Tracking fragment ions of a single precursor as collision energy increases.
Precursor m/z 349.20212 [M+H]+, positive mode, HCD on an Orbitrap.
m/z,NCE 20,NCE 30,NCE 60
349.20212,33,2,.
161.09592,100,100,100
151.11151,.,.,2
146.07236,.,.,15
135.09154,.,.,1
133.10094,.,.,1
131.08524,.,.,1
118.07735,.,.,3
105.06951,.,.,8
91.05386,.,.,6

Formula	C21H24N4O
Smiles	Cc1ccc(-c2nc(N)n(C(=O)c3ccc(C(C)(C)C)cc3)n2)cc1C
